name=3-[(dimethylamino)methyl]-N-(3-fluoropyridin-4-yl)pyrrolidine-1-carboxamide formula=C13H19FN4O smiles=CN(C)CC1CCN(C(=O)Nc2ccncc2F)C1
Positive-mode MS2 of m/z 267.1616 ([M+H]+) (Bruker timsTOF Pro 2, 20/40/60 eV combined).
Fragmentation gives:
|m/z|intensità [%]|assegnazione|
|-----|-----|-----|
|155.119|100|C8H15N2O+|
|267.162|35|C13H20FN4O+|
|129.139|26|C7H17N2+|
|139.031|20|C6H4FN2O+|
|84.081|8|C5H10N+|
|222.105|3|C11H13FN3O+|
|119.024|2|C6H3N2O+|
